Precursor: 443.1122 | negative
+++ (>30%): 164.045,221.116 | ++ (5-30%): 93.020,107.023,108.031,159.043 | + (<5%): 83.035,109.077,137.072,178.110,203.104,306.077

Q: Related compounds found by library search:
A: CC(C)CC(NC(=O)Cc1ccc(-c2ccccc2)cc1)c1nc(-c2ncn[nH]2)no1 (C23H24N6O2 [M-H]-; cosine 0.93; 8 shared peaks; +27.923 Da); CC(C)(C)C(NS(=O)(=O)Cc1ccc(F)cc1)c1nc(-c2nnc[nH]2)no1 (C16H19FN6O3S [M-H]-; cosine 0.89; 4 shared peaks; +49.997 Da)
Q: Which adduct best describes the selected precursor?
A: [M-H]-
Q: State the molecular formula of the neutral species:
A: C17H19F3N6O3S
Q: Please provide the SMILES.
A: CC(C)CC(NS(=O)(=O)Cc1cccc(C(F)(F)F)c1)c1nc(-c2nnc[nH]2)no1
Q: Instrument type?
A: Bruker timsTOF Pro 2
Q: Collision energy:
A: 40 eV
Q: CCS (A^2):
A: 211.8
